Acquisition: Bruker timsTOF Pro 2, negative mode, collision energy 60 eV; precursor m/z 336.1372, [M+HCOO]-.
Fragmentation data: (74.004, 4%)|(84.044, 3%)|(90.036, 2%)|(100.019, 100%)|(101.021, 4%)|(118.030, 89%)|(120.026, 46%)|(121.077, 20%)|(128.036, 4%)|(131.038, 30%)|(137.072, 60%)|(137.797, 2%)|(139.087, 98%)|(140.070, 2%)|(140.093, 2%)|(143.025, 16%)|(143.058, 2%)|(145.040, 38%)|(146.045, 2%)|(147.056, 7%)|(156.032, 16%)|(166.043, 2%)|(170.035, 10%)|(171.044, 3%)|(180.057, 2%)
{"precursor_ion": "C16H19FN3O4-", "formula": "C15H18FN3O2", "rdbe": "8", "groups": "alcohol, nitrile, urea, benzene ring, aryl fluoride", "smiles": "N#Cc1ccc(F)c(CNC(=O)NC2CCCCC2O)c1"}
